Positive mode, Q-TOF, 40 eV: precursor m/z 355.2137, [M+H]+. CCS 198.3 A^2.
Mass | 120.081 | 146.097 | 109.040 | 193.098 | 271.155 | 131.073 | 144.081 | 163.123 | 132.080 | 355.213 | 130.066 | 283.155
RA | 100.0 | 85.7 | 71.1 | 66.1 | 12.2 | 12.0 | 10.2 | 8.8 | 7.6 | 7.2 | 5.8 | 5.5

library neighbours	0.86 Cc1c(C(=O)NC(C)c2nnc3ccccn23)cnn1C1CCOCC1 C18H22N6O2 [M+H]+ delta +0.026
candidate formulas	C18H31N2O3P (-2.3 ppm), C20H26N4O2 (+2.4 ppm), C16H32ClFN2O3 (-6.0 ppm); 38 CHNOPSFCl formulas within 10 ppm
formula	C20H26N4O2
fragments	271.155 C15H19N4O+, 193.098 C10H13N2O2+, 146.097 C10H12N+, 120.081 C8H10N+, 109.040 C5H5N2O+
smiles	C1(n2ncc(C(=O)N3CCCC(c4ccncc4)C3)c2C)CCOCC1
